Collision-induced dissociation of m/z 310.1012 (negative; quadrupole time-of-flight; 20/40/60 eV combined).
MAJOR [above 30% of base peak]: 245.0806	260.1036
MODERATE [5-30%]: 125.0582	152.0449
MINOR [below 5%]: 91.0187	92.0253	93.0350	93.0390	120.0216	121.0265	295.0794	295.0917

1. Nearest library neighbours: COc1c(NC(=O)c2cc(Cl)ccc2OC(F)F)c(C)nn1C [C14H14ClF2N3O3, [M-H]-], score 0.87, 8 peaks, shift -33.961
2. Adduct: [M-H]-
3. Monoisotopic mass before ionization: 311.1081
4. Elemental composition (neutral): C14H15F2N3O3
5. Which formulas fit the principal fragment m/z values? 260.1036 C13H14N3O3-; 245.0806 C12H11N3O3-; 152.0449 C6H6N3O2-
6. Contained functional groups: amide, methoxy, benzene ring, pyrazole
7. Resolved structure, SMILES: c1ccc(C(=O)Nc2c(C)nn(C)c2OC)c(OC(F)F)c1
8. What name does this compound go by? 2-(difluoromethoxy)-N-(5-methoxy-1,3-dimethyl-1H-pyrazol-4-yl)benzamide
